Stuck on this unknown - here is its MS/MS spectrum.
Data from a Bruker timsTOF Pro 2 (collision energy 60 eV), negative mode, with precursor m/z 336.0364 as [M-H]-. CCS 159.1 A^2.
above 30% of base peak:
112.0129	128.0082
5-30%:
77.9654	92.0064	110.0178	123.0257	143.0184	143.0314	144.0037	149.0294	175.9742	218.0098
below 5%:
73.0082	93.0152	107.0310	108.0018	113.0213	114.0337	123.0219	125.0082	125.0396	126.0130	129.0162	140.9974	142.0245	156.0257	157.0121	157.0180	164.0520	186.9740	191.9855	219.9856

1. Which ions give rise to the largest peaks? 143.0314 C7H5F2O-; 142.0245 C7H4F2O-; 128.0082 C6H2F2O-; 123.0257 C7H4FO-; 112.0129 C6H2F2-; 110.0178 C6H3FO-; 92.0064 C6HF-; 77.9654 NO2S-
2. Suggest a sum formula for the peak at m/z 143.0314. C7H5F2O-
3. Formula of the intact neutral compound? C12H13F2NO6S
4. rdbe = 6
5. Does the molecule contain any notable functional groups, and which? carboxylic acid, methoxy, sulfonamide, benzene ring, morpholine, aryl fluoride
6. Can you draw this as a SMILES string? COc1cc(F)c(S(=O)(=O)N2CCOC(C(=O)O)C2)cc1F
